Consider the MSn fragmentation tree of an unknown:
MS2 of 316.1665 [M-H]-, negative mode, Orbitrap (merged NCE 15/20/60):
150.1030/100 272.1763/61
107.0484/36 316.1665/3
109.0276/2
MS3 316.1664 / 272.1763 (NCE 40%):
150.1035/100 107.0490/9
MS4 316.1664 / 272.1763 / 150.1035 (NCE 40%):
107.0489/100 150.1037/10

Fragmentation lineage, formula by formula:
C17H22N3O3-, minus CO2 gives C16H22N3O-, minus C8H10O gives C8H12N3-
{"formula": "C17H23N3O3", "smiles": "C1CC2(C1)CC(C(=O)O)(C(=O)Nc1cnc(CC(C)C)nc1)C2"}
